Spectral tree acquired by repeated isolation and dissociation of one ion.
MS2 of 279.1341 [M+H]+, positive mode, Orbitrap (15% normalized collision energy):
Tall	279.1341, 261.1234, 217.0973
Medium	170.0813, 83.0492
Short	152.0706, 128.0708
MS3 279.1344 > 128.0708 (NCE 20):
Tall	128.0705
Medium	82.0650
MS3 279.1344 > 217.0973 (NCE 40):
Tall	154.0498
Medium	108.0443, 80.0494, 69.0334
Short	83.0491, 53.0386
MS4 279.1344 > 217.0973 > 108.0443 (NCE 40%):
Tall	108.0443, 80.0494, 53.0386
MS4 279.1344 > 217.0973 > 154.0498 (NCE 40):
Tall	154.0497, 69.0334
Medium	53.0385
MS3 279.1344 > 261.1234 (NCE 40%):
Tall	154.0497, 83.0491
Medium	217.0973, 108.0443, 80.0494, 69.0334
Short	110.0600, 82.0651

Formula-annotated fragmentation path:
C14H19N2O4+ -(C8H9NO2)-> C6H10NO2+
C14H19N2O4+ -(C2H6O2)-> C12H13N2O2+ -(C6H7NO)-> C6H6NO+
C14H19N2O4+ -(H2O)-> C14H17N2O3+
Candidate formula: C14H18N2O4. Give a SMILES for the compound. O=C(O)CC1CCN(C(=O)c2cc(C3CC3)on2)CC1.
